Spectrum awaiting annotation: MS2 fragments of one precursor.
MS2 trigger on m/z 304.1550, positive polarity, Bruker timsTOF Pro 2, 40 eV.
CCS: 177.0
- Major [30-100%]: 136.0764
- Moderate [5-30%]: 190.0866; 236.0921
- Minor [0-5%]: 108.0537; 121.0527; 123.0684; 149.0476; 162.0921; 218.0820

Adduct [M+H]+ -> M = 304.1550 - 1.0073 = 303.1477 Da
Searched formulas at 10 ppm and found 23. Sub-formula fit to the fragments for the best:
C17H21NO4 +2.2 ppm, 97%
C11H22N5O3P +5.6 ppm, 95%
C10H18FN7O3 +7.3 ppm, 100%
Candidate C17H21NO4 preferred (+2.2 ppm, RDBE 8); candidates such as C10H18FN7O3 achieve the same coverage only with more heteroatom kinds.
Explaining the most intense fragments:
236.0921 C12H14NO4+, loss of C5H8
190.0866 C11H12NO2+, loss of C6H10O2
136.0764 C8H10NO+, loss of C9H12O3
So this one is 1-cyclopropylethyl 1-(4-methoxyphenyl)-5-oxopyrrolidine-3-carboxylate, C17H21NO4, with SMILES COc1ccc(N2CC(C(=O)OC(C)C3CC3)CC2=O)cc1.
